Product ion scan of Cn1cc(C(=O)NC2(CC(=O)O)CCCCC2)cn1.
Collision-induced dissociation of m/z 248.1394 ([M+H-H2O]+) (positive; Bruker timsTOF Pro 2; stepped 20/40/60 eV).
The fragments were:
109.041=100; 206.131=32; 123.080=31; 124.085=19; 96.091=13; 67.054=13; 93.071=11; 136.077=6; 124.077=6; 79.052=6; 95.086=6; 79.053=5; 91.053=4; 126.066=3; 93.067=3; 194.120=2
Collision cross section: 155.9
